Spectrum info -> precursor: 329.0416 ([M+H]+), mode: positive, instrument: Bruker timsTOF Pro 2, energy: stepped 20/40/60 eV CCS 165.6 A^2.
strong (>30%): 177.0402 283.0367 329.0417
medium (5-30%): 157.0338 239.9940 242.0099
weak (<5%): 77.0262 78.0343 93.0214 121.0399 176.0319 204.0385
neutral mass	328.0341
precursor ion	C10H12F3N2O5S+
fragments	283.0367 C9H10F3N2O3S+; 242.0099 C7H7F3NO3S+; 239.9940 C7H5F3NO3S+; 176.0319 C7H5F3NO+; 93.0214 C5H3NO+
neutral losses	CH2O2 (formic acid (or H2O + CO)) to 283.0367
formula	C10H11F3N2O5S
rdbe	5
groups	carboxylic acid; sulfonamide; pyridine; trifluoromethyl
smiles	CC(NS(=O)(=O)c1ccc(OCC(F)(F)F)nc1)C(=O)O
